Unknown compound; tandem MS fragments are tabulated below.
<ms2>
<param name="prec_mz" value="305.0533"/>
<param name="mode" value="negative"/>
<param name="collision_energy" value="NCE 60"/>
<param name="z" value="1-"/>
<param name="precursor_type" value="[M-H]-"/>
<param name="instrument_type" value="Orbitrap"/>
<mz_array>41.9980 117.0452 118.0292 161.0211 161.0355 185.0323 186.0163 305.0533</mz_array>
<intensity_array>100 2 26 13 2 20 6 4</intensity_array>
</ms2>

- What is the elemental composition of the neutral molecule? C15H9F3N2O2
- SMILES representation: O=c1[nH]c2ccccc2c(=O)n1-c1cccc(C(F)(F)F)c1
